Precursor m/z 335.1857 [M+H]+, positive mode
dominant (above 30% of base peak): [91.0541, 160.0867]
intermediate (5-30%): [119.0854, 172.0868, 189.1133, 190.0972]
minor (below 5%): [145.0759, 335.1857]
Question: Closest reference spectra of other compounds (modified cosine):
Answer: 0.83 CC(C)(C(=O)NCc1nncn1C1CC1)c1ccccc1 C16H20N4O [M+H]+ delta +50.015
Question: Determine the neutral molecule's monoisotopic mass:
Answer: 334.1794
Question: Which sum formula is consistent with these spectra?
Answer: C20H22N4O
Question: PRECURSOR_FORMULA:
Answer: C20H23N4O+
Question: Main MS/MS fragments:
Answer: 189.1133 C10H13N4+, 172.0868 C10H10N3+, 160.0867 C9H10N3+, 119.0854 C9H11+, 91.0541 C7H7+
Question: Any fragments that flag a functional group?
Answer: 91.0541 = benzyl/tropylium
Question: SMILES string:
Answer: n12nc(C)cc1ncc1c2CCN(C(=O)C(CC)c2ccccc2)C1
Question: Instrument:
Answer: Orbitrap ID-X
Question: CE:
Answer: NCE 45
